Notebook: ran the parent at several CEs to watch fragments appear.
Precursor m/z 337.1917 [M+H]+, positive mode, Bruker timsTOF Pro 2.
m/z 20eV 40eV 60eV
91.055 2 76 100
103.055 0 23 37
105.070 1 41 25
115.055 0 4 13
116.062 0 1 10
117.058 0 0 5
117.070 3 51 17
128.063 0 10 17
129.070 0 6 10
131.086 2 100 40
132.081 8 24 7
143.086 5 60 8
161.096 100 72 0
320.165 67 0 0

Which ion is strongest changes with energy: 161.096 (C11H13O+) at the low end, 91.055 (C7H7+) at the high end.
Major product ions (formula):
320.165 C21H22NO2+, 161.096 C11H13O+, 143.086 C11H11+, 132.081 C9H10N+, 131.086 C10H11+, 128.063 C10H8+, 117.070 C9H9+, 115.055 C9H7+
Assigned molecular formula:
C21H24N2O2
Q: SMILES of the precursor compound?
c1cccc(C2(C(=O)NC3Cc4ccccc4C3N)CCOCC2)c1
